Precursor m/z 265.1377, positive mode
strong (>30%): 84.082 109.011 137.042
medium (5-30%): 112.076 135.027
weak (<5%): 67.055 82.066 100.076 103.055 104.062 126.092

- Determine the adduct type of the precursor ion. [M+H]+
- What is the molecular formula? C14H20N2OS
- Assign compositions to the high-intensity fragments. 137.042 C8H9S+, 135.027 C8H7S+, 112.076 C6H10NO+, 109.011 C6H5S+, 84.082 C5H10N+
- Any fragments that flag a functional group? 84.082 = tetrahydropyridinium (piperidine type)
- Name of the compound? (3R)-N-[2-(phenylsulfanyl)ethyl]piperidine-3-carboxamide
- SMILES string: C1CCC(C(=O)NCCSc2ccccc2)CN1
- Instrument: Bruker timsTOF Pro 2
- CE: 40 eV
- Collision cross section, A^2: 165.6
